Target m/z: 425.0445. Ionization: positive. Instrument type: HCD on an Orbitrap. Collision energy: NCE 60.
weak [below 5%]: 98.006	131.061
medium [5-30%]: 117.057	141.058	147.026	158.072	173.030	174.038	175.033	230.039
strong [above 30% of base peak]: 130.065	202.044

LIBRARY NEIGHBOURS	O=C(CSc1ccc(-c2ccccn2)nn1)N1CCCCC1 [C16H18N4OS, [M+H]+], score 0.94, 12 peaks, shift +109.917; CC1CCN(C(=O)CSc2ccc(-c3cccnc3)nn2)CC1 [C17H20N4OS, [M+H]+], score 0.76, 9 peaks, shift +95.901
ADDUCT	[M+H]+
NEUTRAL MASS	424.0372
FORMULA	C18H12ClF3N4OS
FRAGMENTS	230.039 C11H8N3OS+, 202.044 C10H8N3S+, 158.072 C9H8N3+
SMILES	O=C(CSc1ccc(-c2ccccn2)nn1)Nc1cc(C(F)(F)F)ccc1Cl
